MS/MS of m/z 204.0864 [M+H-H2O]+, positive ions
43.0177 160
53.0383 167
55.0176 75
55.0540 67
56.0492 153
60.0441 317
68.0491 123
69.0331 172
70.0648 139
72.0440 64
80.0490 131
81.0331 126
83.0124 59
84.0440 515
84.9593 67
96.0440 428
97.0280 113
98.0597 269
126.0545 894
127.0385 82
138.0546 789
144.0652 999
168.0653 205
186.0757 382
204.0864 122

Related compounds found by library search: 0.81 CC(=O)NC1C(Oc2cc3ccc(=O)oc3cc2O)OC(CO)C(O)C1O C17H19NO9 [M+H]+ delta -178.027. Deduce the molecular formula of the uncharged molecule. C8H15NO6. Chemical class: Organooxygen compounds. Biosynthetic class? Carbohydrates; Aminosugars and aminoglycosides. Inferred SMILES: C(O)(C(O)CO)C(O)C(C=O)NC(C)=O. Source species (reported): Phaseolus vulgaris, Homo sapiens. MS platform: Orbitrap ID-X. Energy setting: merged NCE 15/20/60.
